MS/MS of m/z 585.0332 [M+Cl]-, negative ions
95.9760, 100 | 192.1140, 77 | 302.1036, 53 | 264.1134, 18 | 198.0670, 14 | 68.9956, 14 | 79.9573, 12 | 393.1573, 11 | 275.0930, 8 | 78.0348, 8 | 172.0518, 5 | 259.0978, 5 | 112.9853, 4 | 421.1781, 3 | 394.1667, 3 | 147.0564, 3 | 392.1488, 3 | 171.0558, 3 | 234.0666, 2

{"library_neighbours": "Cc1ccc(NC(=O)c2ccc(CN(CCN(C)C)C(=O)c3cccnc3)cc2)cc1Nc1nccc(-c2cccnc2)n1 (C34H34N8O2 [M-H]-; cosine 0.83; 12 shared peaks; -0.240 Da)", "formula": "C21H23BrN6O5S", "fragments": "198.0670 C11H8N3O-, 192.1140 C10H14N3O-, 95.9760 H2NO3S-, 79.9573 O3S-, 78.0348 C5H4N-", "instrument": "Orbitrap ID-X", "collision_energy": "NCE 60%"}
